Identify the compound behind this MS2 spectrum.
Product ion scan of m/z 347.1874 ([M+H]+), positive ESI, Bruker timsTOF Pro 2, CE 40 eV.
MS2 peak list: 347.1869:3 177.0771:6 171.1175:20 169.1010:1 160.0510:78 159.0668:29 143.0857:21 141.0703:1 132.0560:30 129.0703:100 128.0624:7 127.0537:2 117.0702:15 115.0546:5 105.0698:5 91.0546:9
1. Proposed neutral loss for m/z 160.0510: C13H17N
2. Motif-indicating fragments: 91.0546 = benzyl/tropylium
3. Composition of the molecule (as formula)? C21H22N4O
4. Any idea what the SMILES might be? Cn1cnc2c(C(=O)NC3C4CCC3Cc3ccccc3C4)ccnc21
